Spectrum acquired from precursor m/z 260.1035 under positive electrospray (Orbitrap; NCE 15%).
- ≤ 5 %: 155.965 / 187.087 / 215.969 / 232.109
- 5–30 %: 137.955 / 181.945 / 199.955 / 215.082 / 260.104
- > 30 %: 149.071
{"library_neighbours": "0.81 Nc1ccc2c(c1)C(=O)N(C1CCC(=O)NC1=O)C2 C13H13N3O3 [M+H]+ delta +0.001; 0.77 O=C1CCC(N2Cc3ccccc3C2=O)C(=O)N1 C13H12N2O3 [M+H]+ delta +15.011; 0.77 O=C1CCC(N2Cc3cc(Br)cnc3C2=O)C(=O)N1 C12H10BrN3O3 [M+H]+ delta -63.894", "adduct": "[M+H]+", "candidate_formulas": "C6H19ClN5O2P (-1.0 ppm), C7H19Cl2N5O (-1.7 ppm), C13H13N3O3 (+2.1 ppm), C11H18NO4P (-4.3 ppm); 9 CHNOPSFCl formulas within 5 ppm", "formula": "C13H13N3O3", "fragments": "215.082 C12H11N2O2+; 187.087 C11H11N2O+; 149.071 C8H9N2O+", "smiles": "Nc1cccc2c1CN(C1CCC(=O)NC1=O)C2=O", "name": "Lenalidomide"}
